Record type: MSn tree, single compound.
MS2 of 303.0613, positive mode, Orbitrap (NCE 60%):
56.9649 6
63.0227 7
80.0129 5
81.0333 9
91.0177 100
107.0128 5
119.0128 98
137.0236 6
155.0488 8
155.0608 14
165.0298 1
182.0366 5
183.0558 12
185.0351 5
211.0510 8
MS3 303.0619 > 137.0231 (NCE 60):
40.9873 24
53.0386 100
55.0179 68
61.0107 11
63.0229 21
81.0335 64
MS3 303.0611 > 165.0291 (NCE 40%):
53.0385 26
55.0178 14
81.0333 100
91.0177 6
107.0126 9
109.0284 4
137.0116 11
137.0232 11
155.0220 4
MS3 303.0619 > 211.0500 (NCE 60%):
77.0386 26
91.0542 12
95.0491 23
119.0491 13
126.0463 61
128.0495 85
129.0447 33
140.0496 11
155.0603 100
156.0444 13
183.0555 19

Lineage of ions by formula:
C14H11N2O6+ -(C7H6N2O3)-> C7H5O3+
C14H11N2O6+ -(C7H6O3)-> C7H5N2O3+
C14H11N2O6+ -(C2H4O4)-> C12H7N2O2+
Precursor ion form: [M+H]+
What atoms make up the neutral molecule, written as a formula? C14H10N2O6
Assigned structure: O=C(O)c1cc(N=Nc2ccc(O)c(C(=O)O)c2)ccc1O
What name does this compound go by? Olsalazine
